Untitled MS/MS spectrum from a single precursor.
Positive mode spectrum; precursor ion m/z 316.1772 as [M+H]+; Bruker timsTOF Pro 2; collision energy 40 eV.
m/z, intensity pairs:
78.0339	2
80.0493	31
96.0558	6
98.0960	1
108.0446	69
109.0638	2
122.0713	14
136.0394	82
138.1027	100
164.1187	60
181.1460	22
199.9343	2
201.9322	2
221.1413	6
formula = C16H21N5O2
smiles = CC(NC(=O)Cn1ccccc1=O)c1nnc2n1CCCCC2
